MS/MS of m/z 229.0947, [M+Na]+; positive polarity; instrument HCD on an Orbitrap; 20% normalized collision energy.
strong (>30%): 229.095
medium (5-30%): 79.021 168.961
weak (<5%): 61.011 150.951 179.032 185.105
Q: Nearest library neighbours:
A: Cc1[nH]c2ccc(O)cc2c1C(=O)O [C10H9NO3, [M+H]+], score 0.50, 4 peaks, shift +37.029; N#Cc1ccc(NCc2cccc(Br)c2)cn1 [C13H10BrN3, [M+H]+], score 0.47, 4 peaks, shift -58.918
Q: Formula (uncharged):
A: C11H14N2O2
Q: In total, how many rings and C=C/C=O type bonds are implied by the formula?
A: 6
Q: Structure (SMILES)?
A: O=C(O)c1cccnc1N1CCCCC1
Q: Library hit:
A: 2-Piperidinonicotinic acid
